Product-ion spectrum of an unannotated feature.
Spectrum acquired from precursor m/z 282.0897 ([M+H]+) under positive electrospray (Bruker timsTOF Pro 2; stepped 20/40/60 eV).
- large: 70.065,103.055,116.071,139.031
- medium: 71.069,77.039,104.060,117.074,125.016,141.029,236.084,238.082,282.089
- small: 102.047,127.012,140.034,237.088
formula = C14H16ClNO3
smiles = O=C(O)C1CCCN1C(=O)CCc1cccc(Cl)c1
